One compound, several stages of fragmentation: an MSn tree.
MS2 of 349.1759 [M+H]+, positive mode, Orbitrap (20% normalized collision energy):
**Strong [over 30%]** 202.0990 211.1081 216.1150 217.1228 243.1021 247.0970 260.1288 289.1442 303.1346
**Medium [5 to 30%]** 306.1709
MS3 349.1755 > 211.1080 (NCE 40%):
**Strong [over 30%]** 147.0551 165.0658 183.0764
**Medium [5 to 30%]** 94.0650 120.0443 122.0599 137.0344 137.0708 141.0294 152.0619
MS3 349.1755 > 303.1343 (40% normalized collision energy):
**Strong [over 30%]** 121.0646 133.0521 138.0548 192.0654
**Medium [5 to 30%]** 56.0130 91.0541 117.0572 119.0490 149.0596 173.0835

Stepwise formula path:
C18H25N2O5+ -(C8H10O2)-> C10H15N2O3+
C18H25N2O5+ -(C2H6O)-> C16H19N2O4+
What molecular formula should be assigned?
C18H24N2O5
Compound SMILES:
CCCC1=C(C(=O)OCC)C(c2cccc(OC)c2OC)NC(=O)N1
